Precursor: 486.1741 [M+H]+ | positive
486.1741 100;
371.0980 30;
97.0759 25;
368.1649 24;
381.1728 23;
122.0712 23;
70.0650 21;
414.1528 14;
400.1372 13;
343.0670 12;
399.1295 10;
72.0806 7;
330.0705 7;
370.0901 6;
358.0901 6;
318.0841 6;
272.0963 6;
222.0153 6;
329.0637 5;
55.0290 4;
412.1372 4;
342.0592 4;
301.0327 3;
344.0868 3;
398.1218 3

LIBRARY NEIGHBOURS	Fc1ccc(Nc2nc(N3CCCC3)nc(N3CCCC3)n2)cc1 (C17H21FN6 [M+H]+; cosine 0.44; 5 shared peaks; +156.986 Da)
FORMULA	C22H27N7O2S2
DIAGNOSTIC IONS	70.0650 = pyrrolinium (proline/pyrrolidine immonium)
SMILES	CCOC(=O)CSc1nc2ccc(Nc3nc(N4CCCC4)nc(N4CCCC4)n3)cc2s1
INSTRUMENT	Orbitrap ID-X
COLLISION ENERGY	NCE 20/60 merged
